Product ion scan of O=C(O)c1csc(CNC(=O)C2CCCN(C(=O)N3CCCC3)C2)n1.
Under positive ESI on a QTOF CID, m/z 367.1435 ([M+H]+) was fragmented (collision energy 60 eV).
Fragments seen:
84.081:25 94.066:18 98.007:24 98.061:100 112.077:12 123.093:18 137.073:7 138.997:23 139.088:14 141.997:93 166.991:25 278.059:10
Collision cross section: 177.0
